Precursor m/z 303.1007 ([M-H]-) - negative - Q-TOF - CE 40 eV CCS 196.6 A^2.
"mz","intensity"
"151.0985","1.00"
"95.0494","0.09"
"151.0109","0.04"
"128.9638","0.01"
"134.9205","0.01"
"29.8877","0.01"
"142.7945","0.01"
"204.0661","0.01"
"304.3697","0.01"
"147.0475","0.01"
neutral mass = 304.1091
precursor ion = C15H16ClN4O-
fragments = 151.0985 C7H11N4-, 95.0494 C6H7O-
formula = C15H17ClN4O
rdbe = 9
groups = amide, benzene ring, piperidine, aryl chloride
smiles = n1c[nH]c(C2CCN(C(=O)Cc3ccc(Cl)cc3)CC2)n1
